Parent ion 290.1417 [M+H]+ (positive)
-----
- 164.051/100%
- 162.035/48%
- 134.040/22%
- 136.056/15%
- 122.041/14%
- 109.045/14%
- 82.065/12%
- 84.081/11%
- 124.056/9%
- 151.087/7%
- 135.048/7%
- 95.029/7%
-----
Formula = C14H16FN5O
Fragments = 109.045 C7H6F+; 84.081 C5H10N+; 82.065 C5H8N+
Smiles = NCC1CCN(C(=O)c2cn(-c3ccc(F)cc3)nn2)C1
Instrument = Bruker timsTOF Pro 2
Collision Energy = 40 eV
Ccs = 172.6
